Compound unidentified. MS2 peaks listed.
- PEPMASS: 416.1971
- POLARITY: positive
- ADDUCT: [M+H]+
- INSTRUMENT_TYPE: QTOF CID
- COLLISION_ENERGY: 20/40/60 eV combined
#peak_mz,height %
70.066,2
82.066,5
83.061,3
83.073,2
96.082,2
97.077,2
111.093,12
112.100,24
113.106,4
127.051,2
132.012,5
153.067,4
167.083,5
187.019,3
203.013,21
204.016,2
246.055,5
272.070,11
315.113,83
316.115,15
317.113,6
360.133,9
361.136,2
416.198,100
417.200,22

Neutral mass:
415.1889
Ion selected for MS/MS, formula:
C17H30N5O5S+
MS2 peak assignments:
360.133 C13H22N5O5S+, 315.113 C12H19N4O4S+, 272.070 C10H14N3O4S+, 132.012 C4H6NO2S+, 112.100 C6H12N2+, 111.093 C6H11N2+, 82.066 C5H8N+
Determine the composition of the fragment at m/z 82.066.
C5H8N+
In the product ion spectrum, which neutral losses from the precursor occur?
C4H8 (butene) to 360.133
Elemental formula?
C17H29N5O5S
What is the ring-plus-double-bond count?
6
Can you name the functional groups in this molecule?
amide, tertiary amine, sulfonamide, pyrimidine
Give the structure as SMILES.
Cn1cc(S(=O)(=O)N2CCCN(CC(=O)NC(C)(C)C)CC2)c(=O)n(C)c1=O
